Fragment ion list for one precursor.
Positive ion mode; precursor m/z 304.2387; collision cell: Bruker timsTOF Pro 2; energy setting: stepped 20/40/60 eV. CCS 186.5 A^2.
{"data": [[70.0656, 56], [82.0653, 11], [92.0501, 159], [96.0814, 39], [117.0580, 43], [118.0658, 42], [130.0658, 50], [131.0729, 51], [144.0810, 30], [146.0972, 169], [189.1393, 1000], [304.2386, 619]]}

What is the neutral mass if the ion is [M+H]+? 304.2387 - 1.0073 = 303.2314 Da.
Accurate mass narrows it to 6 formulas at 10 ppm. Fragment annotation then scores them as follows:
C18H29N3O +1.2 ppm, 100%
C15H30FN3O2 -2.6 ppm, 6%
C16H34NO2P -4.3 ppm, 6%
C11H26FN9 +6.3 ppm, 73%
Record: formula C18H29N3O; mass accuracy +1.2 ppm; RDBE 6; chosen by fragment support.
With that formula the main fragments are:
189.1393 C12H17N2+, loss of C6H13NO
146.0972 C10H12N+, loss of C8H18N2O
131.0729 C9H9N+, loss of C9H21N2O
130.0658 C9H8N+, loss of C9H22N2O
117.0580 C8H7N+, loss of C10H23N2O
92.0501 C6H6N+, loss of C12H24N2O
70.0656 C4H8N+, loss of C14H22N2O
Rough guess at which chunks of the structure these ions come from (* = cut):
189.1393 *CN1CCC(Cc2cccnc2)CC1
92.0501 *Cc1cccnc1
Taken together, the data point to CC(C)C(C)NC(=O)CN1CCC(Cc2cccnc2)CC1 (C18H29N3O).
